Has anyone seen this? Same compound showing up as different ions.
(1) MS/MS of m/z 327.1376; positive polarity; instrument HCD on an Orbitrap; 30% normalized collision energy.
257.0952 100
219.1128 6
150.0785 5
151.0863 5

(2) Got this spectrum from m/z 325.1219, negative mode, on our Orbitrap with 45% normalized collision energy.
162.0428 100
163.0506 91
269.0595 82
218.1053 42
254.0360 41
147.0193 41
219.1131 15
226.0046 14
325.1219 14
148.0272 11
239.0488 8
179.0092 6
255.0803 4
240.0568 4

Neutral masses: 326.1303 from 327.1376 as [M+H]+, 326.1292 from 325.1219 as [M-H]-.
FORMULA: C15H22N2O4S
FRAGMENTS: from the [M-H]- precursor, 269.0595 C11H13N2O4S-, 254.0360 C10H10N2O4S-, 218.1053 C12H14N2O2-, 163.0506 C8H7N2O2-, 162.0428 C8H6N2O2-
SMILES: CC(C)S(=O)(=O)Nc1ccc2c(c1)OCC(C)(C)C(=O)N2C
